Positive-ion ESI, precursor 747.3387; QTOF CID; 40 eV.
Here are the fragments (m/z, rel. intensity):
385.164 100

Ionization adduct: [2M+Na]+. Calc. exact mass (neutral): 362.1743. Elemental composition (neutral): C21H22N4O2. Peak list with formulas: 385.164 C21H22N4NaO2+.
